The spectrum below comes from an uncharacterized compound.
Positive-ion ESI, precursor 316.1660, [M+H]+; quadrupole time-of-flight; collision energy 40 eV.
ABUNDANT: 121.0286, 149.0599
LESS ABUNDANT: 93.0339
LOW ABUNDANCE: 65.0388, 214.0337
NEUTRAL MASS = 315.1583
FORMULA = C17H21N3O3
SMILES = CCOc1ccc(C(=O)NC2CCOC2c2cnn(C)c2)cc1
NAME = 4-ethoxy-N-[(2R,3S)-2-(1-methyl-1H-pyrazol-4-yl)oxolan-3-yl]benzamide
